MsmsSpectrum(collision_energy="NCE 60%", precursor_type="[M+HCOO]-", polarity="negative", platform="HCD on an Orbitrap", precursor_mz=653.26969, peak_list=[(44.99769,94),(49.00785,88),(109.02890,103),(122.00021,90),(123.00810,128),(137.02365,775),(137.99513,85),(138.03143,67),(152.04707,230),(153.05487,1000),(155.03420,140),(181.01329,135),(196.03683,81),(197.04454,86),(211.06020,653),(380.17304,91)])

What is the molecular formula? C33H40N2O9. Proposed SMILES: COC(=O)C1C2CC3c4[nH]c5cc(OC)ccc5c4CCN3CC2CC(OC(=O)c2cc(OC)c(OC)c(OC)c2)C1OC. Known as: reserpine. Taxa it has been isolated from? Rauvolfia serpentina, Rauvolfia verticillata, Alstonia constricta and 11 more.
